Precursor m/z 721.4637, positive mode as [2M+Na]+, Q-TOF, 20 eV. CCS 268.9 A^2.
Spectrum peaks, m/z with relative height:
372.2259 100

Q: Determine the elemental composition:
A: C19H31N3O3
Q: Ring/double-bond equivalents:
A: 6
